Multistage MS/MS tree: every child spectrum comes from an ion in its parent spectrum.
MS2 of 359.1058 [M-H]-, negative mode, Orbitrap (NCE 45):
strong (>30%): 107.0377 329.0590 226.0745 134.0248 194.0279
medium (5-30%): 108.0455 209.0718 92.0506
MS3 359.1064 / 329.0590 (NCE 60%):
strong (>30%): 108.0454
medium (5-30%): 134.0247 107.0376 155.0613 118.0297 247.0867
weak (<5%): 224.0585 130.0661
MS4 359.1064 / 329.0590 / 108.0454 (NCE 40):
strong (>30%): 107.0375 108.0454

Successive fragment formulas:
C18H19N2O4S-, minus C2H6 gives C16H13N2O4S-, minus C10H7NO3S gives C6H6NO-
{"formula": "C18H20N2O4S", "smiles": "CCOc1ccccc1NC(=O)c1ccccc1NS(=O)(=O)C1CC1"}
